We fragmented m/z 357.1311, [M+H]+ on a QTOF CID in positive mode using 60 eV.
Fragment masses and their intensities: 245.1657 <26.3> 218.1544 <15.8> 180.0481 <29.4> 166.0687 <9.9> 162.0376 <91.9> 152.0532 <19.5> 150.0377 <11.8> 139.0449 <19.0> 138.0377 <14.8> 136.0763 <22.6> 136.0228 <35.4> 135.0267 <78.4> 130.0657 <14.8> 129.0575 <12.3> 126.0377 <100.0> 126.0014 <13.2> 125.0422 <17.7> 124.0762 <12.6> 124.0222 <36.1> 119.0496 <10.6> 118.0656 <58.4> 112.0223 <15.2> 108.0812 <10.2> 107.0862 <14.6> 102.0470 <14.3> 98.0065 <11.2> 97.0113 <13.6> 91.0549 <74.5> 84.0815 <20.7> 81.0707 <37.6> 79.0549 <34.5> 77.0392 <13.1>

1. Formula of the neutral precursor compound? C16H24N2O3S2
2. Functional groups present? amide; piperidine; thiazole
3. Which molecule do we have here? 1-(4-cyclopentyl-1,3-thiazole-5-carbonyl)-2-(methanesulfonylmethyl)piperidine
4. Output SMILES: CS(=O)(=O)CC1CCCCN1C(=O)c1scnc1C1CCCC1
